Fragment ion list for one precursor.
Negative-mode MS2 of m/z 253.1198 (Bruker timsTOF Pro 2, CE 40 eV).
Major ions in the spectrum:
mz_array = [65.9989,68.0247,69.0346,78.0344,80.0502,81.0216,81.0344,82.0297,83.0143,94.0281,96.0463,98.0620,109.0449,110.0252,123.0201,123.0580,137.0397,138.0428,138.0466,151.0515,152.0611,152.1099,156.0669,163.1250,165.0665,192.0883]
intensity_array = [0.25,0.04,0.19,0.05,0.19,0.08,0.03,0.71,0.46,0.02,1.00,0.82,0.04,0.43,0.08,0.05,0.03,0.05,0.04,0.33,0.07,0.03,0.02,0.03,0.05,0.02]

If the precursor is [M-H]-, then M = 253.1198 + 1.0073 = 254.1271 Da.
Within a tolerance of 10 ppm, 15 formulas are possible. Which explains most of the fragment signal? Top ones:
C12H18N2O4 +1.7 ppm, 95%
C10H20F2N2OS +2.5 ppm, 62%
C9H19FN2O5 -2.8 ppm, 44%
C13H14N6 -3.6 ppm, 27%
C10H15FN6O -8.1 ppm, 80%
Assigning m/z 156.0669 as C7H10NO3- works for C12H18N2O4; the same peak has no subformula in C10H15FN6O.
The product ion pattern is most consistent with C12H18N2O4 (mass error +1.7 ppm, RDBE 5).
Product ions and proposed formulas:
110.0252 C5H4NO2-, loss of C7H13NO2
98.0620 C5H8NO-, loss of C7H9NO3
96.0463 C5H6NO-, loss of C7H11NO3
83.0143 C4H3O2-, loss of C8H14N2O2
82.0297 C4H4NO-, loss of C8H13NO3
Answer: (2S,3S)-2-[(3,5-dimethyl-1,2-oxazol-4-yl)formamido]-3-methylpentanoic acid; C12H18N2O4; CCC(C)C(NC(=O)c1c(C)noc1C)C(=O)O
